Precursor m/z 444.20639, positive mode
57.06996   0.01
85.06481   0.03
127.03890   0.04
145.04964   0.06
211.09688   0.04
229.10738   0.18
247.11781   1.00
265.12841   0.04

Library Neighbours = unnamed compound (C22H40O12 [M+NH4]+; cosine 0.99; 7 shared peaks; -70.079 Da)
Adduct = [M+NH4]+
Formula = C17H30O12
Fragments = 247.11781 C11H19O6+, 229.10738 C11H17O5+, 145.04964 C6H9O4+
Rdbe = 3
Instrument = Orbitrap ID-X
Collision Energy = 15% (normalized)
